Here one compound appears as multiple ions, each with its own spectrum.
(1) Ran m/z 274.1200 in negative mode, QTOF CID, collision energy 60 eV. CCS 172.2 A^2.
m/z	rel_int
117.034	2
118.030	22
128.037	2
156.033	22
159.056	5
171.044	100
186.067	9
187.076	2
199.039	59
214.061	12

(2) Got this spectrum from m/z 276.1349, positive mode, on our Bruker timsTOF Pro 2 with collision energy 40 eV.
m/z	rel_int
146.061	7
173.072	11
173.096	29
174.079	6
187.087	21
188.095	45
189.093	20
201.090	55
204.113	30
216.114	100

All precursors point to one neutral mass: 275.1273 from 274.1200 as [M-H]-, 275.1276 from 276.1349 as [M+H]+.
Formula: C14H17N3O3
Fragments: from the [M+H]+ precursor, 216.114 C12H14N3O+, 204.113 C11H14N3O+, 188.095 C11H12N2O+, 187.087 C11H11N2O+, 173.072 C10H9N2O+
Smiles: COCC(=O)Nc1cc(-c2cccc(OC)c2)nn1C
